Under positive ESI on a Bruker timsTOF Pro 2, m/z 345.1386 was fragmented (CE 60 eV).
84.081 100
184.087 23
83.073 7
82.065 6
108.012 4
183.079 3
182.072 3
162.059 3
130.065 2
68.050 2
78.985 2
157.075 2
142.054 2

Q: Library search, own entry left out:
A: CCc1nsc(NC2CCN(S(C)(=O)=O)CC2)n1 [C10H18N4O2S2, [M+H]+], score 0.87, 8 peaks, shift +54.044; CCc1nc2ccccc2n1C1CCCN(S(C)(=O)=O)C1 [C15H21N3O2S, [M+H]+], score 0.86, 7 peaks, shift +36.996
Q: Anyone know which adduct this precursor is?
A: [M+H]+
Q: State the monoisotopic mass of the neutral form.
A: 344.1307
Q: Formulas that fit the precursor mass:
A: C17H20N4O2S (+1.8 ppm), C14H18F2N4O4 (+5.0 ppm), C14H16N8O3 (-9.3 ppm), C17H25FO2S2 (+9.7 ppm); 72 CHNOPSFCl formulas within 10 ppm
Q: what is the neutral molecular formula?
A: C17H20N4O2S
Q: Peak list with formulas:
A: 184.087 C11H10N3+, 84.081 C5H10N+, 83.073 C5H9N+
Q: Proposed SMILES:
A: Cc1cccc2c(NC3CCCN(S(C)(=O)=O)C3)c(C#N)cnc12
